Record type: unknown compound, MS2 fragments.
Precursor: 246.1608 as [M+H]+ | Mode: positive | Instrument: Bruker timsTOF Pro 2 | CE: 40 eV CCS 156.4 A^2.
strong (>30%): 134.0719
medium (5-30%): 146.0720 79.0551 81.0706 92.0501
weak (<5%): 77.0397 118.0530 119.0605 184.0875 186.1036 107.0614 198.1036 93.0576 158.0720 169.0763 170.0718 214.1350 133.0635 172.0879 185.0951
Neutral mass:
245.1528
What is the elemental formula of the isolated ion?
C14H20N3O+
What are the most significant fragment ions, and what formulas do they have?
146.0720 C8H8N3+, 134.0719 C7H8N3+, 92.0501 C6H6N+, 81.0706 C6H9+, 79.0551 C6H7+
Peak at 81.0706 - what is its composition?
C6H9+
Precursor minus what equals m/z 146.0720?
C6H12O
What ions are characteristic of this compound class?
77.0397 = phenyl
Molecular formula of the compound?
C14H19N3O
How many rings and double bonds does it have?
7
Which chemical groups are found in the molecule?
methoxy; benzene ring; imidazole
Write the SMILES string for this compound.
COCCC1(CNc2nc3ccccc3[nH]2)CC1
